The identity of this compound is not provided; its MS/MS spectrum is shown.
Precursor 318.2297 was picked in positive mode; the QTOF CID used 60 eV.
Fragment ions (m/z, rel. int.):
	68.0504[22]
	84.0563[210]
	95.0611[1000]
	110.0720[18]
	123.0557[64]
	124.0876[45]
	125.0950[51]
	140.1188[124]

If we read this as [M+H]+, the neutral should be 318.2297 - 1.0073 = 317.2224 Da.
Candidates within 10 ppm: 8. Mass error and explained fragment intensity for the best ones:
C14H28FN5O2 -0.9 ppm, 96%
C15H32N3O2P -2.5 ppm, 96%
C17H27N5O +2.7 ppm, 100%
C16H31NO5 +6.9 ppm, 31%
C14H31N5OS -7.9 ppm, 96%
Note: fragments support C17H27N5O best. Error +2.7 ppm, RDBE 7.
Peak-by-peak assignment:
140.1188 C7H14N3+, loss of C10H14N2O
123.0557 C6H7N2O+, loss of C11H21N3
95.0611 C5H7N2+, loss of C12H21N3O
Which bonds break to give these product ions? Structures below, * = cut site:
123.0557 *C(=O)Cc1cnn(C)c1
95.0611 *Cc1cnn(C)c1
Correct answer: Cn1cc(CC(=O)Nc2cc(C(C)(C)C)nn2C(C)(C)C)cn1 with formula C17H27N5O
